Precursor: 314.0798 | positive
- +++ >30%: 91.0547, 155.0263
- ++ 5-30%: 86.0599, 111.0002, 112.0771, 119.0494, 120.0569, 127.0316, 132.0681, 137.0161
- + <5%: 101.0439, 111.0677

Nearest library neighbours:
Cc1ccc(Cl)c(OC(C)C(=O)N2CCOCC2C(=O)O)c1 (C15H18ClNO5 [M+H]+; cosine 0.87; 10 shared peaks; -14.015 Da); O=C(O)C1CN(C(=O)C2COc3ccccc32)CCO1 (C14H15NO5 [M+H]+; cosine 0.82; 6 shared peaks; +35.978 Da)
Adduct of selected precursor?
[M+H]+
Provide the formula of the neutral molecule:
C14H16ClNO5
Can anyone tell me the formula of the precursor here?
C14H17ClNO5+
Major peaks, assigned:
155.0263 C8H8ClO+; 137.0161 C8H6Cl+; 127.0316 C7H8Cl+; 119.0494 C8H7O+; 112.0771 C6H10NO+; 111.0002 C6H4Cl+; 91.0547 C7H7+; 86.0599 C4H8NO+
The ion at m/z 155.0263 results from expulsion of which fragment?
C6H9NO4
Structure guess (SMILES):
CC(Oc1ccccc1Cl)C(=O)N1CCOCC1C(=O)O
Which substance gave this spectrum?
4-[2-(2-chlorophenoxy)propanoyl]morpholine-3-carboxylic acid
Instrument:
Bruker timsTOF Pro 2
Collision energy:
40 eV
CCS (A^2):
164.2
